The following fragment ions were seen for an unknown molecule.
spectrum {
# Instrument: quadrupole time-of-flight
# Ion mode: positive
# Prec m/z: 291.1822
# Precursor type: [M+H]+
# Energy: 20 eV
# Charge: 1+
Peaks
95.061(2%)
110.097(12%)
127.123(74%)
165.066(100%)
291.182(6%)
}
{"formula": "C15H22N4O2", "smiles": "COCc1ccnc(NC(=O)N2CC(N)C3(CCC3)C2)c1"}
